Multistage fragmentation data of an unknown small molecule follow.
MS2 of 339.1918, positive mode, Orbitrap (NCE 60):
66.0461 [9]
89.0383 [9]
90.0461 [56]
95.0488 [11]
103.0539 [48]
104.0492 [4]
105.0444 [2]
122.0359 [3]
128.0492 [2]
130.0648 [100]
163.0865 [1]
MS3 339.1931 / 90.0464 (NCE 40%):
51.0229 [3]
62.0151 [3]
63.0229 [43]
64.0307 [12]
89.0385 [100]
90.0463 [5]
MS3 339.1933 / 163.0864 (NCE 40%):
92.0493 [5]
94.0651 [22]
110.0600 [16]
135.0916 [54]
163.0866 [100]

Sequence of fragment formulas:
C18H23N6O+, minus C11H17N6O gives C7H6+
C18H23N6O+, minus C9H12N4 gives C9H11N2O+
adduct	[M+H]+
formula	C18H22N6O
smiles	OC1CC(Cn2cccn2)CC1NCc1ccc(-n2ccnn2)cc1
